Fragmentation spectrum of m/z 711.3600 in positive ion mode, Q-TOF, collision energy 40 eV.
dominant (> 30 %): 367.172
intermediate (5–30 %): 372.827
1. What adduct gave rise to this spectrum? [2M+Na]+
2. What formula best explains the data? C18H24N4O3
3. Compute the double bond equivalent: 9
